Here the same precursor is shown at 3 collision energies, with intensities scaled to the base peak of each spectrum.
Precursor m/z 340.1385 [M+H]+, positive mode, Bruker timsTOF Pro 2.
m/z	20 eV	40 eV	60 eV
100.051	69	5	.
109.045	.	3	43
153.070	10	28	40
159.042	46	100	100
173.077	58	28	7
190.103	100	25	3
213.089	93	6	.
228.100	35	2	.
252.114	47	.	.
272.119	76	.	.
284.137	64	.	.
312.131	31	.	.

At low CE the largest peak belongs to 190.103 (C12H13FN+); by high CE, 159.042 (C8H6F3+) is largest.
Exercise: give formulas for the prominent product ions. 228.100 C12H13F3N+; 213.089 C12H12F3+; 190.103 C12H13FN+; 159.042 C8H6F3+; 109.045 C7H6F+
Composition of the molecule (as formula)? C15H16F3N5O
Can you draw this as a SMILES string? O=C(Cn1cnnn1)NC1CCCC1c1ccccc1C(F)(F)F
